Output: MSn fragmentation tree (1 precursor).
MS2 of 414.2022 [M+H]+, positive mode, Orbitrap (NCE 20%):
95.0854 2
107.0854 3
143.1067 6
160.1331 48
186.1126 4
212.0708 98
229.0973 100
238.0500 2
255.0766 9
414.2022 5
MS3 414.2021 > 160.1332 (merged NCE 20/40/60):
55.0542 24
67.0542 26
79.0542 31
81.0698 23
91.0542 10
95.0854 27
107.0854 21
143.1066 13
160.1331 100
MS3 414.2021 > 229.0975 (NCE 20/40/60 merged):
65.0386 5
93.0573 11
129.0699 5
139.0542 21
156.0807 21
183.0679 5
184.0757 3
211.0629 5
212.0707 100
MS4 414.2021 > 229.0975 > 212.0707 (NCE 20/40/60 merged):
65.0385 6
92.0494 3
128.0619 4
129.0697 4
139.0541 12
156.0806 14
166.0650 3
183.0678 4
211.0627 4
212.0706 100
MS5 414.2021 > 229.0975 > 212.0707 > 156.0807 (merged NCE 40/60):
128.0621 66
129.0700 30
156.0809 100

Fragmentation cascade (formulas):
C22H28N3O5+ -(C14H10N2O3)-> C8H18NO2+
C22H28N3O5+ -(C9H15NO3)-> C13H13N2O2+ -(H3N)-> C13H10NO2+ -(C2O2)-> C11H10N+
Based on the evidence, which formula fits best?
C22H27N3O5
Proposed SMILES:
c1cccc(Oc2ccc(NC(=O)NC(CCO)C3CCOCC3)cc2)c1C(N)=O
